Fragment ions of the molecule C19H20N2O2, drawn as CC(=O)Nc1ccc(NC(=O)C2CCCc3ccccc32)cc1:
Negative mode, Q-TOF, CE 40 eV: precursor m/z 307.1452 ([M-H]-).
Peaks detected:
#Product m/z,int [%],label
175.051,100,C9H7N2O2-
149.071,18,C8H9N2O-
133.041,82,C7H5N2O-
105.047,5,C6H5N2-
CCS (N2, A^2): 182.3
